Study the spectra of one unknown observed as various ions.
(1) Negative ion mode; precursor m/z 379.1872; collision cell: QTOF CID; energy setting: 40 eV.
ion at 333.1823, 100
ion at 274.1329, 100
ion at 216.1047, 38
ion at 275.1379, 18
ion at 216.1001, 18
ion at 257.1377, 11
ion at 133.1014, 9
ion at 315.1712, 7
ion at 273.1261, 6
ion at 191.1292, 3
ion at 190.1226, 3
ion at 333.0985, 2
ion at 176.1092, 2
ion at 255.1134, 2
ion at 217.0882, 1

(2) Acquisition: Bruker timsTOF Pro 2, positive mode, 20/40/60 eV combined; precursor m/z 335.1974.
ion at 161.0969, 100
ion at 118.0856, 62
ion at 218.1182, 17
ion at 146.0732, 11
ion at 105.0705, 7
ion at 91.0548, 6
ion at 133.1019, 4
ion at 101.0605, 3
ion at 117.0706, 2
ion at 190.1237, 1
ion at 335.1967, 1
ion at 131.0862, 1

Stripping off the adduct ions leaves 334.1890 from 379.1872 as [M+HCOO]-; 334.1901 from 335.1974 as [M+H]+.
- State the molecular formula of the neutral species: C18H26N2O4
- MS2 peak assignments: from the [M+HCOO]- precursor, 333.1823 C18H25N2O4-; 315.1712 C18H23N2O3-; 273.1261 C15H17N2O3-; 216.1047 C13H14NO2-; 133.1014 C10H13-
- Propose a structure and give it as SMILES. c1cc(C(C)(C)C)ccc1C(=O)NCC(=O)NCC1OCCCO1
